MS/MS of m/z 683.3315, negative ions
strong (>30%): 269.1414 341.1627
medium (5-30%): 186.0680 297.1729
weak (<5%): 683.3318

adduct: [2M-H]-
formula: C18H22N4O3
fragments: 341.1627 C18H21N4O3-; 297.1729 C17H21N4O-; 269.1414 C15H17N4O-
smiles: O=C(O)c1cccc(C(=O)Nc2ccnn2C2CCN(CC)CC2)c1
instrument: Bruker timsTOF Pro 2
collision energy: stepped 20/40/60 eV
ccs: 260.2
